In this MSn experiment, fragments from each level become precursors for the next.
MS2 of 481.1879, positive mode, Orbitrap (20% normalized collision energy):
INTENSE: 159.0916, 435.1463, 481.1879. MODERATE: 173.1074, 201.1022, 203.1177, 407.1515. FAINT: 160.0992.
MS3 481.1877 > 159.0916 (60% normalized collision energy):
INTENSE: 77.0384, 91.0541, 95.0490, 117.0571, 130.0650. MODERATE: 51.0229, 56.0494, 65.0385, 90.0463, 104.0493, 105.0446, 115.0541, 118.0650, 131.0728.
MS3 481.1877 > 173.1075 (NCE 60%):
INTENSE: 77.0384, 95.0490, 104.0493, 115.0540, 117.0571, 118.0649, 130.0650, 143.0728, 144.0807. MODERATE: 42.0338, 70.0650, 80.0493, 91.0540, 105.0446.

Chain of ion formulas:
C25H26FN4O5+ -(C15H15FN2O5)-> C10H11N2+
C25H26FN4O5+ -(C14H13FN2O5)-> C11H13N2+
What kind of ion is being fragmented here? [M+H]+. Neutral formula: C25H25FN4O5. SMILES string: c1ccccc1N1CCN(C(=O)COc2cc(=O)n(-c3ccc(F)cc3)nc2C(=O)OCC)CC1.
